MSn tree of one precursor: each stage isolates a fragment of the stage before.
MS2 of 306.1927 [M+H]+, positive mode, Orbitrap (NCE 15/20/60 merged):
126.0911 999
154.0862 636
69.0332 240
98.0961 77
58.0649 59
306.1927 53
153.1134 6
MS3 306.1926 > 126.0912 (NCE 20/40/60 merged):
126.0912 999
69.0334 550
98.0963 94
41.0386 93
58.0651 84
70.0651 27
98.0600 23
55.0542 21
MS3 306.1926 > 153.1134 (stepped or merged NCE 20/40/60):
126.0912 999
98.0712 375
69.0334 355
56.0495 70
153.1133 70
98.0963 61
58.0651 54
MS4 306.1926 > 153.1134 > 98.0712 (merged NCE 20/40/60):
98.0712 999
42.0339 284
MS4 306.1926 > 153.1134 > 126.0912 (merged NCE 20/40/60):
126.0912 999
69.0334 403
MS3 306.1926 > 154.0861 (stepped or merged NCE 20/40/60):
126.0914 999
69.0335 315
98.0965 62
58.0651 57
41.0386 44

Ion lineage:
C15H24N5O2+ -(C8H12N4O)-> C7H12NO+
C15H24N5O2+ -(C8H11NO2)-> C7H13N4+ -(C3H5N)-> C4H8N3+
C15H24N5O2+ -(C7H12N4)-> C8H12NO2+
Q: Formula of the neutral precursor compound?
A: C15H23N5O2
Q: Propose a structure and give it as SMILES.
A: CCC(C(=O)N1CC(n2nc(C)nc2C)C1)N1CCCC1=O
